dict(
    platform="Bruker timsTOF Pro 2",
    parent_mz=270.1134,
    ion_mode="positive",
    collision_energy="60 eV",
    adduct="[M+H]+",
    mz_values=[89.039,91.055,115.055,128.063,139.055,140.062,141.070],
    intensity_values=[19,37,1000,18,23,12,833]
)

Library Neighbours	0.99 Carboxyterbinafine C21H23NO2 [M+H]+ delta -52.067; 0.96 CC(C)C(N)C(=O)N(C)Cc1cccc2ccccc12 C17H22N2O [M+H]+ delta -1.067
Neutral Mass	269.1052
Candidate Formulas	C8H17ClFN5O2 (+2.4 ppm), C16H15NO3 (+3.5 ppm), C8H19N3O5S (+5.9 ppm), C11H24ClNS2 (+8.4 ppm); 21 CHNOPSFCl formulas within 10 ppm
Formula	C16H15NO3
Fragments	141.070 C11H9+, 91.055 C7H7+
Groups	carboxylic acid; amide; benzene ring
Smiles	O=C(O)C1CN(C(=O)Cc2cccc3ccccc23)C1
Name	1-[2-(naphthalen-1-yl)acetyl]azetidine-3-carboxylic acid
